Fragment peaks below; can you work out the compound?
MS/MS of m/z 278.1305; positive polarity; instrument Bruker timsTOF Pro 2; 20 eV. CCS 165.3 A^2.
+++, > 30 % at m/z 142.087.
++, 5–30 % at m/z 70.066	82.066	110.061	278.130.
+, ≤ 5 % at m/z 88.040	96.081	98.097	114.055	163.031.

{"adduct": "[M+H]+", "neutral_mass": "277.1227", "precursor_ion": "C14H17FN3O2+", "fragments": "163.031 C8H4FN2O+, 98.097 C6H12N+, 82.066 C5H8N+, 70.066 C4H8N+", "formula": "C14H16FN3O2", "rdbe": "8", "groups": "methoxy, aniline nitrogen, benzene ring, piperidine, aryl fluoride", "smiles": "COC1CCN(c2nc(-c3ccc(F)cc3)no2)CC1"}
